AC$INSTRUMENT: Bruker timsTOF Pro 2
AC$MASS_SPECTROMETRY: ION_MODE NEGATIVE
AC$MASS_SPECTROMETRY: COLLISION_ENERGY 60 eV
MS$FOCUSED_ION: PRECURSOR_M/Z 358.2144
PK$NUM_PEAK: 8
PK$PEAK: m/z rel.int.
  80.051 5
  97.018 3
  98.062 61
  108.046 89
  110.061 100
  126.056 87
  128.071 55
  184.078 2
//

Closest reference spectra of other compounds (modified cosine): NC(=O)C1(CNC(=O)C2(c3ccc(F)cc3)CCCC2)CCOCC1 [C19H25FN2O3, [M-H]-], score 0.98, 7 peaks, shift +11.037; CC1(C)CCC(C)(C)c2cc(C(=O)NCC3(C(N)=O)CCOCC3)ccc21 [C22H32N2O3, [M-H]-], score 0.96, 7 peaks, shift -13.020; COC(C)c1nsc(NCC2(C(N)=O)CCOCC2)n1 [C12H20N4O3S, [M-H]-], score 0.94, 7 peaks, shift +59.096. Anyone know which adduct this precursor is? [M-H]-. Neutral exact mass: 359.2209. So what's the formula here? C20H29N3O3. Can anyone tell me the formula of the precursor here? C20H28N3O3-. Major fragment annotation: 128.071 C6H10NO2-, 126.056 C6H8NO2-, 110.061 C6H8NO-, 108.046 C6H6NO-, 98.062 C5H8NO-, 80.051 C5H6N-. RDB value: 8. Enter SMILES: C1COCCC1(CNC(=O)N1CCC(Cc2ccccc2)CC1)C(N)=O.
